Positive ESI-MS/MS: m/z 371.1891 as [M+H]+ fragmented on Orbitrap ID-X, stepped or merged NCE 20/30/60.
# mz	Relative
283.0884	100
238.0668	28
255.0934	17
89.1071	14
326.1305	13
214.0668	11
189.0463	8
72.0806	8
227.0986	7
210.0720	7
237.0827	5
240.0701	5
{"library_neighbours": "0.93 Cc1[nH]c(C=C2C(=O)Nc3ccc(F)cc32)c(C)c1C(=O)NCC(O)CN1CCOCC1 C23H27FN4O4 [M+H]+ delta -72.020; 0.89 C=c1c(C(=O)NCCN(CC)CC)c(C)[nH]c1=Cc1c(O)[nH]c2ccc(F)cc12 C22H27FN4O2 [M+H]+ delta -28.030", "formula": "C20H23FN4O2", "fragments": "326.1305 C18H17FN3O2+, 283.0884 C16H12FN2O2+, 255.0934 C15H12FN2O+, 238.0668 C15H9FNO+, 89.1071 C4H13N2+", "smiles": "Cc1c(C=C2C(=O)Nc3ccc(F)cc32)[nH]c(C)c1C(=O)NCCNCC", "name": "N-Desethyl Sunitinib"}
